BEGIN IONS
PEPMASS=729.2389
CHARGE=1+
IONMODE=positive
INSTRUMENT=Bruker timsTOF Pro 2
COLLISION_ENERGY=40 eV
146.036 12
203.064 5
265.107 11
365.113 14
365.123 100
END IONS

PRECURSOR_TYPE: [2M+H]+
Identify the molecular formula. C17H15F3N4O2
Annotated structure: O=C(NCc1ccc(COCC(F)(F)F)cc1)c1ccc2[nH]nnc2c1
Which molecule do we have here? N-({4-[(2,2,2-trifluoroethoxy)methyl]phenyl}methyl)-1H-1,2,3-benzotriazole-5-carboxamide
